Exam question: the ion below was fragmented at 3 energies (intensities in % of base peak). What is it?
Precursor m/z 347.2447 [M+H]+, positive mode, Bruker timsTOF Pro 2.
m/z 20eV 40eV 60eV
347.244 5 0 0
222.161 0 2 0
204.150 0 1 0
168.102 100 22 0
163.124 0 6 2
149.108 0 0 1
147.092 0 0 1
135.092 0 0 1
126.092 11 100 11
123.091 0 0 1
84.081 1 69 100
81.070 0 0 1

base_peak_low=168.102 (C9H14NO2+); base_peak_high=84.081 (C5H10N+)
Major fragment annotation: 168.102 C9H14NO2+; 126.092 C7H12NO+; 84.081 C5H10N+. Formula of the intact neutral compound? C19H30N4O2. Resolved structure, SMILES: C1(c2c(C)nn(C)c2C)CCCN1C(=O)CC1CCCCN1C(C)=O.
